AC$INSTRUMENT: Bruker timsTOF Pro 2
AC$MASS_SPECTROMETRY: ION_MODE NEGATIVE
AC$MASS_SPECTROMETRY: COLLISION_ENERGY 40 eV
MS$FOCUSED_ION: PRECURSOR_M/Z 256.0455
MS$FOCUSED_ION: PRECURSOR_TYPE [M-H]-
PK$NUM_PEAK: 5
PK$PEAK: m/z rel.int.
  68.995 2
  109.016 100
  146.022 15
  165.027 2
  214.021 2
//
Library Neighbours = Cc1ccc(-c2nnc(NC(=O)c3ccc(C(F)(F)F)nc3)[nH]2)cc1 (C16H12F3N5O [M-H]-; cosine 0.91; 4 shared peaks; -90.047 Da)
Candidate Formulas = C9H6F3N5O (+1.3 ppm), C12H5F2N5 (+5.7 ppm), C14H11NO2S (+6.7 ppm); 22 CHNOPSFCl formulas within 10 ppm
Formula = C9H6F3N5O
Precursor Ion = C9H5F3N5O-
Fragments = 146.022 C6H3F3N-, 109.016 C3HN4O-
Groups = amide; pyridine; trifluoromethyl
Name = N-(4H-1,2,4-triazol-3-yl)-6-(trifluoromethyl)pyridine-3-carboxamide
Smiles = O=C(Nc1nnc[nH]1)c1ccc(C(F)(F)F)nc1
